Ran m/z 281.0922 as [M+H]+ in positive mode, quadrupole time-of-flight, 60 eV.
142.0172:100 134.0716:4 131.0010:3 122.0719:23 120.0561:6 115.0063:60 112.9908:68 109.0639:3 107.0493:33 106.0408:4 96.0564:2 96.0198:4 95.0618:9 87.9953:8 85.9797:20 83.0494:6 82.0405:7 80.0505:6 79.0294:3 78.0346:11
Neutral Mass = 280.0839
Formula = C11H13ClN6O
Precursor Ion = C11H14ClN6O+
Smiles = Clc1cnc(NCC2CCOC2c2ncn[nH]2)nc1
Name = 5-chloro-N-{[(2S,3S)-2-(1H-1,2,4-triazol-5-yl)oxolan-3-yl]methyl}pyrimidin-2-amine
